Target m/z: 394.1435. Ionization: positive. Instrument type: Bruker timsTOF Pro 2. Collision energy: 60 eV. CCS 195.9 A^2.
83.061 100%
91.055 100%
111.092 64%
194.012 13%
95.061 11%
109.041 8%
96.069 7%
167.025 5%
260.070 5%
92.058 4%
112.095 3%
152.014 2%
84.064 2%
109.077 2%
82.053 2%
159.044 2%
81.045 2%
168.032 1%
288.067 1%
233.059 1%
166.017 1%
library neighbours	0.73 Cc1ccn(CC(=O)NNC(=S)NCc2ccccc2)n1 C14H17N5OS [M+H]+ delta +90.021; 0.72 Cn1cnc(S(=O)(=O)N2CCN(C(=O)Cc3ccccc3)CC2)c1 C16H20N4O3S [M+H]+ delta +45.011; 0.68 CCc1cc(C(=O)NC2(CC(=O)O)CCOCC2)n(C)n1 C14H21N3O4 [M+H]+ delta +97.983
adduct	[M+H]+
candidate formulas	C21H20ClN5O (+1.5 ppm), C21H28ClNS2 (+2.7 ppm), C15H21F6NO4 (-3.2 ppm), C17H26Cl2FN3O2 (-6.1 ppm), C22H23N3S2 (+7.3 ppm); 131 CHNOPSFCl formulas within 10 ppm
formula	C21H20ClN5O
smiles	CCn1nc(C)cc1C(=O)Nc1nc2cccc(Cl)c2n1Cc1ccccc1
